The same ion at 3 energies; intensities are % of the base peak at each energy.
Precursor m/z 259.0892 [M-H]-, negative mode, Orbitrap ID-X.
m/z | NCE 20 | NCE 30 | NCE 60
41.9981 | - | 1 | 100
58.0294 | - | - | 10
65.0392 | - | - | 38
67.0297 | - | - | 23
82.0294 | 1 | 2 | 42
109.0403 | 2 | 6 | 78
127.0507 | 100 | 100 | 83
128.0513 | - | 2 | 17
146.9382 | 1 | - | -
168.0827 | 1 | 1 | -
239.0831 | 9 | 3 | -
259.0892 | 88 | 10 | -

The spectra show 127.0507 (C5H7N2O2-) as the strongest signal at low energy, with 41.9981 (CNO-) taking its place at high energy.
FRAGMENTS	128.0513 C6H7FNO-, 127.0507 C5H7N2O2-, 109.0403 C5H5N2O-, 82.0294 C4H4NO-, 67.0297 C3H3N2-, 65.0392 C5H5-, 41.9981 CNO-
FORMULA	C11H14F2N2O3
SMILES	O=C1CCC(NC(=O)C2CCC(F)(F)C2)C(=O)N1
